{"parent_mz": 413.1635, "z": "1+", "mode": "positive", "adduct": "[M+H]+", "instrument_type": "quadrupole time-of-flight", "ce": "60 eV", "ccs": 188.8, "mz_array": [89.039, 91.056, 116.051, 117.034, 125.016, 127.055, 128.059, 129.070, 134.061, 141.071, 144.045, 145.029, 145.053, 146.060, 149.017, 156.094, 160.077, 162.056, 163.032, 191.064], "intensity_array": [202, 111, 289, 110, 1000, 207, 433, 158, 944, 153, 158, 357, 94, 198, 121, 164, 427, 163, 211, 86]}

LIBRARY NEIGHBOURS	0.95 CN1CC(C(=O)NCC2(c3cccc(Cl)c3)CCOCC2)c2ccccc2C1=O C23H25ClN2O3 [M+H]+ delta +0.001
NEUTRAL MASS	412.1554
CANDIDATE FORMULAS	C23H25ClN2O3 (+2.1 ppm), C14H21FN10O2S (+2.1 ppm), C15H30FN4O2PS2 (+7.4 ppm); 157 CHNOPSFCl formulas within 10 ppm
FORMULA	C23H25ClN2O3
RDBE	12
SMILES	C1COCCC1(CNC(=O)C1CN(C)C(=O)c2ccccc21)c1ccc(Cl)cc1
NAME	N-{[4-(4-chlorophenyl)oxan-4-yl]methyl}-2-methyl-1-oxo-1,2,3,4-tetrahydroisoquinoline-4-carboxamide
